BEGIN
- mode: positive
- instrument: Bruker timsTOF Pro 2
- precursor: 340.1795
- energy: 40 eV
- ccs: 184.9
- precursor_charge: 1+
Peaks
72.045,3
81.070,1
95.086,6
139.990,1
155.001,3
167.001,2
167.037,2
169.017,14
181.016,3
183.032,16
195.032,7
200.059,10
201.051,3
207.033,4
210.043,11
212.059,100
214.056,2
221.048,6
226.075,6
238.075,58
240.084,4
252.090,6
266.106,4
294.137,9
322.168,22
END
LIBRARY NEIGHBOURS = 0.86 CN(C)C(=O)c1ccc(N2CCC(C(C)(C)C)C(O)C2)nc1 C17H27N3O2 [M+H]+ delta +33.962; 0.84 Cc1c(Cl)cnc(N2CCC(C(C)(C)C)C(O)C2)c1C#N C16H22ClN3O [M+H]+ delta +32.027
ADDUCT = [M+H]+
CANDIDATE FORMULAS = C14H29NO6S (+2.0 ppm), C17H26ClN3O2 (+2.6 ppm), C22H26ClN (-9.3 ppm), C15H25ClF3N3 (+9.8 ppm); 34 CHNOPSFCl formulas within 10 ppm
FORMULA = C17H26ClN3O2
PRECURSOR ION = C17H27ClN3O2+
FRAGMENTS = 322.168 C17H25ClN3O+; 294.137 C15H21ClN3O+; 238.075 C11H13ClN3O+; 212.059 C9H11ClN3O+; 210.043 C9H9ClN3O+; 200.059 C8H11ClN3O+; 183.032 C8H8ClN2O+; 169.017 C7H6ClN2O+
SMILES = CN(C)C(=O)c1cnc(N2CCC(C(C)(C)C)C(O)C2)c(Cl)c1
